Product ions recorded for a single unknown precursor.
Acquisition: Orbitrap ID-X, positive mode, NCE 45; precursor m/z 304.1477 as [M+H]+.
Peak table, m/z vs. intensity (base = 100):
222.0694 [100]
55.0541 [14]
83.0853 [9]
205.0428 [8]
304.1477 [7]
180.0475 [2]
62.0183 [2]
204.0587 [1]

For [M+H]+ the neutral molecule weighs 304.1477 - 1.0073 = 303.1404.
Taking C16H21N3OS from the 14 candidates at 5 ppm (-0.4 ppm error, RDBE 8).
Formulas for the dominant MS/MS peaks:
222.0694 C10H12N3OS+, loss of C6H10
205.0428 C10H9N2OS+, loss of C6H13N
83.0853 C6H11+, loss of C10H11N3OS
55.0541 C4H7+, loss of C12H15N3OS
Putative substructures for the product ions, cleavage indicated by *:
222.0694 *Nc1nc2sc3c(c2c(=O)[nH]1)CCCC3
205.0428 *c1nc2sc3c(c2c(=O)[nH]1)CCCC3
83.0853 *C1CCCCC1
Assigned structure C1CCc2c(sc3nc(NC4CCCCC4)[nH]c(=O)c23)C1; molecular formula C16H21N3OS.
